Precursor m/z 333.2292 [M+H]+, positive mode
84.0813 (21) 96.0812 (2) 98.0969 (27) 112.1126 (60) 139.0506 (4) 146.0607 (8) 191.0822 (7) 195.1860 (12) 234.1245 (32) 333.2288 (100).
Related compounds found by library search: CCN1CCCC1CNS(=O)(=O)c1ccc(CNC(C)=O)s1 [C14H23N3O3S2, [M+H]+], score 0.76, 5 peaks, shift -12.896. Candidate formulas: C18H28N4O2 (+2.1 ppm), C17H32O6 (+6.1 ppm), C11H25FN10O (+6.7 ppm), C15H32N4O2S (-8.0 ppm); 14 CHNOPSFCl formulas within 10 ppm. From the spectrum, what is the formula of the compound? C18H28N4O2. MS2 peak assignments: 234.1245 C12H16N3O2+, 112.1126 C7H14N+, 98.0969 C6H12N+. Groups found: amide, tertiary amine, pyridine, piperidine, pyrrolidine. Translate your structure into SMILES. CN1CCCC1CCN1CCC(Oc2ccnc(C(N)=O)c2)CC1. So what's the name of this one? 4-({1-[2-(1-methylpyrrolidin-2-yl)ethyl]piperidin-4-yl}oxy)pyridine-2-carboxamide. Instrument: Bruker timsTOF Pro 2. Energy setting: stepped 20/40/60 eV. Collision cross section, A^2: 175.1.
